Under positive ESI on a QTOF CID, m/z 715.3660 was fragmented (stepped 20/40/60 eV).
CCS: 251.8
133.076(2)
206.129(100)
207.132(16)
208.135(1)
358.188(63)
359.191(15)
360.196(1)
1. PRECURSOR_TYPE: [2M+H]+
2. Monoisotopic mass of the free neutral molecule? 357.1801
3. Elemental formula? C18H23N5O3
4. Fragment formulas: 358.188 C18H24N5O3+; 206.129 C11H16N3O+
5. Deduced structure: COc1ccnc(C(=O)NC2CCCc3cn(CC(=O)N(C)C)nc32)c1
6. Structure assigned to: N-{2-[(dimethylcarbamoyl)methyl]-4,5,6,7-tetrahydro-2H-indazol-7-yl}-4-methoxypyridine-2-carboxamide
